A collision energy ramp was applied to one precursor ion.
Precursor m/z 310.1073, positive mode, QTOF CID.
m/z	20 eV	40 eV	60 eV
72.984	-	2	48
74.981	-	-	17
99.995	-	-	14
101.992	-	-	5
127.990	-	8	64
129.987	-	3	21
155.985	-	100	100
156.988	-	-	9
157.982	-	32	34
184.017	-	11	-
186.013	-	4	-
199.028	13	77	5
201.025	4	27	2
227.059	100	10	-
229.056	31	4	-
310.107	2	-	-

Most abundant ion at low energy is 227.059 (C10H12ClN2O2+); at high energy it is 155.985 (C6H3ClNO2+).
Adduct	[M+H]+
Formula	C13H16ClN5O2
Smiles	CCOc1ncc(C(=O)NCCn2cnnc2C)cc1Cl
